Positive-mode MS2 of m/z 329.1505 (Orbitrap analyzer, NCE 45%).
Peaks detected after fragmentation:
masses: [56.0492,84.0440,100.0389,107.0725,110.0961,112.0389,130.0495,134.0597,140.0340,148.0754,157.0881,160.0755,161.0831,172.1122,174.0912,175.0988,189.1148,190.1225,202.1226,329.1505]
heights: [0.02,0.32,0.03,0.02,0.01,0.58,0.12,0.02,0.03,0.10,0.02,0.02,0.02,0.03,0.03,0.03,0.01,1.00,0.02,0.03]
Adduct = [M+H]+
Neutral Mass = 328.1423
Formula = C18H20N2O4
Rdbe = 10
Groups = ester, imide, aniline nitrogen, benzene ring
Smiles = CC1=CC(C)(C)Nc2ccc(OC(=O)CN3C(=O)CCC3=O)cc21
